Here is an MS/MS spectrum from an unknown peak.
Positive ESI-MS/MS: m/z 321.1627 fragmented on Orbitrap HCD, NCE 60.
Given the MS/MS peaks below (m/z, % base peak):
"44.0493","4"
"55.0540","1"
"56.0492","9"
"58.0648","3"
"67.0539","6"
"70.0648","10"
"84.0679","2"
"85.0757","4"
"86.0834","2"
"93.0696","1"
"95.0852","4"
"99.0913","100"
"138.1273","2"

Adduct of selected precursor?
[M+H]+
Neutral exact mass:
320.1558
Molecular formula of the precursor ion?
C17H25N2O2S+
Label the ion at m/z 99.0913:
C5H11N2+
Composition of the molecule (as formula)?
C17H24N2O2S
Output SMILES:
O=S(=O)(c1ccccc1)N1CCN(CC2CC=CCC2)CC1
